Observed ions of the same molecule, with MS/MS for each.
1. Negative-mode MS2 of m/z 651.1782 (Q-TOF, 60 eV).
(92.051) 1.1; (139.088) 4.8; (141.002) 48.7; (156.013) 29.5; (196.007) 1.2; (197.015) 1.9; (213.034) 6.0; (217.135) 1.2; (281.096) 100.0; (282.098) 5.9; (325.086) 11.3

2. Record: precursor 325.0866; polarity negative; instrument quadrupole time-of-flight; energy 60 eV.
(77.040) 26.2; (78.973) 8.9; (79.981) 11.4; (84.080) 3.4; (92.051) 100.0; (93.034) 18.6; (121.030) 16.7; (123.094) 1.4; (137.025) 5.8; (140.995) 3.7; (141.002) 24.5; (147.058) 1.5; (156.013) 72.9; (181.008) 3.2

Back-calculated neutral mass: 326.0927 from 651.1782 as [2M-H]-; 326.0939 from 325.0866 as [M-H]-.
1. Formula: C14H18N2O5S
2. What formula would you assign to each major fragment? from the [2M-H]- precursor, 325.086 C14H17N2O5S-; 281.096 C13H17N2O3S-; 213.034 C8H9N2O3S-; 156.013 C6H6NO2S-; 141.002 C6H5O2S-
3. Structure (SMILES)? CCC1CC1NC(=O)CNS(=O)(=O)c1ccc(C(=O)O)cc1
4. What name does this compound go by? rac-4-[({[(1R,2R)-2-ethylcyclopropyl]carbamoyl}methyl)sulfamoyl]benzoic acid
